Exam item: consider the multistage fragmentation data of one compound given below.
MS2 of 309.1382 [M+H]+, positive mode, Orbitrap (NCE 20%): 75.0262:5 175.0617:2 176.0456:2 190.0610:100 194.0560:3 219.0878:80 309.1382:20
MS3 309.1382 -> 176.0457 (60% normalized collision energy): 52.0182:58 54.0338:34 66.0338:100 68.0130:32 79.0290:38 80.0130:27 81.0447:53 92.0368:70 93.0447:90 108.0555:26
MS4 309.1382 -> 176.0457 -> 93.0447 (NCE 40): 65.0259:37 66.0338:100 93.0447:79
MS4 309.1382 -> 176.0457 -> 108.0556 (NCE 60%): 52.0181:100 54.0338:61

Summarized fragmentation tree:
C14H21N4O2S+ -(C6H15NS)-> C8H6N3O2+
Formula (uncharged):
C14H20N4O2S
Tentative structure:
COc1c(C(=O)NCCSC(C)C)cnc2c1cnn2C
